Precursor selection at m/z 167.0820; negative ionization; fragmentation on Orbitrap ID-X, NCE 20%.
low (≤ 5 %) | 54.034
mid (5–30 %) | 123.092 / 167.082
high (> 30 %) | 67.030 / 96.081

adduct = [M-H]-
neutral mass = 168.0899
formula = C8H12N2O2
fragments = 123.092 C7H11N2-, 67.030 C3H3N2-
neutral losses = CO2 (carbon dioxide) to 123.092
name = 1-ISOBUTYL-1H-PYRAZOLE-5-CARBOXYLIC ACID
smiles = CC(C)Cn1nccc1C(=O)O
